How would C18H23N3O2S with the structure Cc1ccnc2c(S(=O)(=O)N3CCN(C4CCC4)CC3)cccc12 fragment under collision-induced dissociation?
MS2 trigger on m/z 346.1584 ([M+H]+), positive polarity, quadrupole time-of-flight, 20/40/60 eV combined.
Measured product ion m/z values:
{"productMz": [70.065, 97.076, 112.100, 115.055, 139.124, 142.066, 206.028, 346.159],
 "ab": [8, 13, 13, 7, 16, 15, 9, 100]}
Collision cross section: 182.2
